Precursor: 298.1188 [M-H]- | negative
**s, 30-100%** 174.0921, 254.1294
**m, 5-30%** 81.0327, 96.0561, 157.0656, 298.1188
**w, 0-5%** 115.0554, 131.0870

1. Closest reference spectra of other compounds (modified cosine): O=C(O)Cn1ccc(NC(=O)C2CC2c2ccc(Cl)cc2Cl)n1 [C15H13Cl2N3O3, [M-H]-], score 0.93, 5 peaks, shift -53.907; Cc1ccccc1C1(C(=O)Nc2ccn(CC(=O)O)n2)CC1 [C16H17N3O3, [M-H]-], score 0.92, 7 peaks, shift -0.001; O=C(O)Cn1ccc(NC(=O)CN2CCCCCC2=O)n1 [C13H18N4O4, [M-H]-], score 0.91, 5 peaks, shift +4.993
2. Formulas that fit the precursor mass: C12H21F3NO2P (-0.4 ppm), C8H21N5O5S (-0.9 ppm), C16H17N3O3 (-3.1 ppm), C9H23ClN5O2P (-5.7 ppm), C10H23Cl2N5O (-6.3 ppm); 31 CHNOPSFCl formulas within 10 ppm
3. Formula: C16H17N3O3
4. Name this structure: 2-{3-[2-(2-methylphenyl)cyclopropaneamido]-1H-pyrazol-1-yl}acetic acid
5. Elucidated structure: Cc1ccccc1C1CC1C(=O)Nc1ccn(CC(=O)O)n1
6. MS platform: Bruker timsTOF Pro 2
7. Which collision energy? stepped 20/40/60 eV
8. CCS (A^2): 176.1
